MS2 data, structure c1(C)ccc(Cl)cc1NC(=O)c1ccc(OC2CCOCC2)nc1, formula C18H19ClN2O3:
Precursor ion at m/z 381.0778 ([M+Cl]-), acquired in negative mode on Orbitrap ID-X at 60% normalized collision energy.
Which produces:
short (up to 5%): 101.060
medium (5 to 30%): 345.101	243.033	242.026	231.033	225.067	218.037	196.063	166.006	76.019	41.998
tall (over 30%): 261.044	259.028	245.012	94.029
